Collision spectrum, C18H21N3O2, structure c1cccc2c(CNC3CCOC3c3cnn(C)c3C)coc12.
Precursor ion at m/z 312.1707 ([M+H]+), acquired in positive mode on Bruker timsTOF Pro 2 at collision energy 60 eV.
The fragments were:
131.050 (999, C9H7O+), 125.071 (55, C6H9N2O+), 109.076 (154, C6H9N2+), 103.054 (534, C8H7+), 102.046 (42, C8H6+), 97.076 (162, C5H9N2+), 91.056 (31, C7H7+), 77.039 (313, C6H5+)
